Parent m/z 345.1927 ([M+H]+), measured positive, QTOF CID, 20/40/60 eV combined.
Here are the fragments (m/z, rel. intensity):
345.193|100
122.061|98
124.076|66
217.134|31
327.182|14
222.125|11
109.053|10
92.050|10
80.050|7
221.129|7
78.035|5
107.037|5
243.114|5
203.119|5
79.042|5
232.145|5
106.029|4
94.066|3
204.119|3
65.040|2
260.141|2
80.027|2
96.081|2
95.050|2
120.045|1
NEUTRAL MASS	344.1848
PRECURSOR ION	C18H25N4O3+
NEUTRAL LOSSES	H2O (water) to 327.182
FORMULA	C18H24N4O3
SMILES	COc1cncc(CN2CCCC(O)(Cc3nc(C4CC4)no3)C2)c1
NAME	3-[(3-cyclopropyl-1,2,4-oxadiazol-5-yl)methyl]-1-[(5-methoxypyridin-3-yl)methyl]piperidin-3-ol
